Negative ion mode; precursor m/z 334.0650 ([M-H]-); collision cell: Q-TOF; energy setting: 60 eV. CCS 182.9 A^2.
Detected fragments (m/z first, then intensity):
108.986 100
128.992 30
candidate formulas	C17H15ClFNO3 (-0.5 ppm), C8H22N3O5PS2 (-4.7 ppm), C15H11F6NO (-6.6 ppm), C8H16F2N3O7P (+8.6 ppm), C14H19Cl2NO4 (+9.4 ppm); 90 CHNOPSFCl formulas within 10 ppm
formula	C17H15ClFNO3
precursor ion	C17H14ClFNO3-
fragments	128.992 C6H3ClF-
smiles	CC(Cc1ccc(NC(=O)c2ccc(Cl)cc2F)cc1)C(=O)O
